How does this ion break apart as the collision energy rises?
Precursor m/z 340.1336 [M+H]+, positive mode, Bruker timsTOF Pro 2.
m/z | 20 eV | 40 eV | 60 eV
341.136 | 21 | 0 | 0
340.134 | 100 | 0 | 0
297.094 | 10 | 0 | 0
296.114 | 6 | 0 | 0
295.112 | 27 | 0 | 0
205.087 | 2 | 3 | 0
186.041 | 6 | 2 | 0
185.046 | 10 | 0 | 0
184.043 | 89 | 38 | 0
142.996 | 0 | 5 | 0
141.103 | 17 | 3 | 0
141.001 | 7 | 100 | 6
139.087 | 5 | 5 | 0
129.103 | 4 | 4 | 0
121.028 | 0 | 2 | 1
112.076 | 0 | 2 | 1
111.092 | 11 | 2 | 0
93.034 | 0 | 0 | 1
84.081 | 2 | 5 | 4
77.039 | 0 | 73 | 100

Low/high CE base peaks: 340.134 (C15H22N3O4S+) / 77.039 (C6H5+).
Which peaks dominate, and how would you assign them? 295.112 C14H19N2O3S+, 184.043 C8H10NO2S+, 141.103 C7H13N2O+, 141.001 C6H5O2S+, 111.092 C6H11N2+, 77.039 C6H5+
Based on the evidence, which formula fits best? C15H21N3O4S
Give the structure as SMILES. CN(CC(=O)N1CCC(C)(C(N)=O)C1)S(=O)(=O)c1ccccc1
